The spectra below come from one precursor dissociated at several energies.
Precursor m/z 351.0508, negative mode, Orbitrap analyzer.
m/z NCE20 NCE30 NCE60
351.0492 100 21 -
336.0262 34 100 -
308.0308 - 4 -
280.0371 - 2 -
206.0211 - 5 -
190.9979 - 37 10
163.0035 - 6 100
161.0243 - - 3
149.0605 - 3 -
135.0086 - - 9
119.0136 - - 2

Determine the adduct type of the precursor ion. [M-H]-. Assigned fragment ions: 336.0262 C18H8O7-; 190.9979 C9H3O5-; 163.0035 C8H3O4-. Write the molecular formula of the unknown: C19H12O7. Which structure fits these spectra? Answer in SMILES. COc1cc2cc(Oc3ccc4ccc(=O)oc4c3)c(=O)oc2cc1O. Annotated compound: Daphnoretin. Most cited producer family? Thymelaeaceae.
